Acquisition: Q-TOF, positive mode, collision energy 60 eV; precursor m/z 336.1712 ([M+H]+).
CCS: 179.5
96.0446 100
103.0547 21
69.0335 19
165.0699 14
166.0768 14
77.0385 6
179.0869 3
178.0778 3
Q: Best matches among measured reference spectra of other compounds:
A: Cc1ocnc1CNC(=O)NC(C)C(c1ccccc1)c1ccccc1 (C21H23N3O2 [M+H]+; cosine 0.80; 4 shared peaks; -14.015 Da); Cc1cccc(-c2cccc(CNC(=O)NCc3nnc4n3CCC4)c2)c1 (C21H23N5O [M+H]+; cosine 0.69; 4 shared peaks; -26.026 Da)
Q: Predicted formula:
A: C20H21N3O2
Q: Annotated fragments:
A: 179.0869 C14H11+, 166.0768 C13H10+, 165.0699 C13H9+, 103.0547 C8H7+, 96.0446 C5H6NO+, 77.0385 C6H5+
Q: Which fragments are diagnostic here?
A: 77.0385 = phenyl
Q: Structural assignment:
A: Cc1ocnc1CNC(=O)NCC(c1ccccc1)c1ccccc1
